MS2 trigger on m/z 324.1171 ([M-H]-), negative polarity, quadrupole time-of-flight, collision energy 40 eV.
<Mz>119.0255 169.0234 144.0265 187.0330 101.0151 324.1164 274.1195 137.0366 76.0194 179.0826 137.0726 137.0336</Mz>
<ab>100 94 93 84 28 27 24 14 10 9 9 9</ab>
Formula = C15H17F2N3O3
Name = rac-N-[(3aR,7aS)-2-oxo-octahydro-1H-indol-3a-yl]-6-(difluoromethoxy)pyridine-3-carboxamide
Smiles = O=C1CC2(NC(=O)c3ccc(OC(F)F)nc3)CCCCC2N1
